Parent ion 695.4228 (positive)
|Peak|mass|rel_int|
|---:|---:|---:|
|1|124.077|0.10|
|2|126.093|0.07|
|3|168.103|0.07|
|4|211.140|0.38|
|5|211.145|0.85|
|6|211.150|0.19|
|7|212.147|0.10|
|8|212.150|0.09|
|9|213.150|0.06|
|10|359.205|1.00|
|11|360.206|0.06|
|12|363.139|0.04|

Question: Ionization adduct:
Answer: [2M+Na]+
Question: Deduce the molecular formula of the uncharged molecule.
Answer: C17H28N4O3
Question: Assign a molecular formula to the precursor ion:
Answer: C34H56N8NaO6+
Question: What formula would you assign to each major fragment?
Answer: 359.205 C17H28N4NaO3+, 126.093 C7H12NO+, 124.077 C7H10NO+
Question: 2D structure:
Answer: CCCCc1nc(CN2CCC(C(O)C(=O)NC3CC3)CC2)no1
Question: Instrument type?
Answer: Bruker timsTOF Pro 2
Question: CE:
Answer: 20/40/60 eV combined
Question: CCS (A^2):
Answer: 257.9
